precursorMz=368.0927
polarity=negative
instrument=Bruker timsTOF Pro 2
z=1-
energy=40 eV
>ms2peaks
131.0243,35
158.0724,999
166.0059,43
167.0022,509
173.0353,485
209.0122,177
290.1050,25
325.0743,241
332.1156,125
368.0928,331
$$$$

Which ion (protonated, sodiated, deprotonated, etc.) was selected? [M-H]-
So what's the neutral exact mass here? 369.0993
Major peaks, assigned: 332.1156 C18H14N5O2-, 209.0122 C9H6ClN2O2-, 173.0353 C9H5N2O2-, 167.0022 C7H4ClN2O-, 158.0724 C9H8N3-
Looking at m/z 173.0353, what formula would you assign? C9H5N2O2-
What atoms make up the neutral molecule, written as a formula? C18H16ClN5O2
Determine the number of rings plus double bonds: 13
Structure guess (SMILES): CC(=O)Nc1ccc(NC(=O)c2cncc(-c3cnn(C)c3)c2)cc1Cl
What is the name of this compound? N-(3-chloro-4-acetamidophenyl)-5-(1-methyl-1H-pyrazol-4-yl)pyridine-3-carboxamide
